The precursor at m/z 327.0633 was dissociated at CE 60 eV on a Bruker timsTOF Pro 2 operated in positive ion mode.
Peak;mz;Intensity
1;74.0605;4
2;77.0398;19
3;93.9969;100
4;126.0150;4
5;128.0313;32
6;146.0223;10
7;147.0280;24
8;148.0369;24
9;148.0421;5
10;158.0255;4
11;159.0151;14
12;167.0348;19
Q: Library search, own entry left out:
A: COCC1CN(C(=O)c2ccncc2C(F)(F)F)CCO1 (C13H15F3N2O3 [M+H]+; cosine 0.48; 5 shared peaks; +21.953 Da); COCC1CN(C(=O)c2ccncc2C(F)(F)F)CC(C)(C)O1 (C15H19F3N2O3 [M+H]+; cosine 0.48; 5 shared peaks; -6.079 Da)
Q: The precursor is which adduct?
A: [M+H]+
Q: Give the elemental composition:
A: C11H13F3N2O4S
Q: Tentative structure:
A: COCCS(=O)(=O)NCC(=O)Nc1ccc(F)c(F)c1F
